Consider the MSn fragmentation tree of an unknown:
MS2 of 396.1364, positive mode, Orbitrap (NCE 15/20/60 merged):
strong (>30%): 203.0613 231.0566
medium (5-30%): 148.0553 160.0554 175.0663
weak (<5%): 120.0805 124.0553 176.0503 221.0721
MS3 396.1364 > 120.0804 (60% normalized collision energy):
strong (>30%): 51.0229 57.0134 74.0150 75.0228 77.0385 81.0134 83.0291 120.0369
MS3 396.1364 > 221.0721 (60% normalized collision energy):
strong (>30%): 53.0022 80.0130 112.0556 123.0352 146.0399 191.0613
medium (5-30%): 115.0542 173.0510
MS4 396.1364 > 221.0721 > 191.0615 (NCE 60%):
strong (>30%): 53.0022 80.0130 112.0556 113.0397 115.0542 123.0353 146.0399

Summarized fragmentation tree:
C21H19FN3O4+ -(C13H9FN2O4)-> C8H10N+
Precursor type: [M+H]+
Q: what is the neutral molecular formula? C21H18FN3O4
Structure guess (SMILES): O=C(Cn1nc(-c2ccccc2F)ccc1=O)NC(Cc1ccccc1)C(=O)O
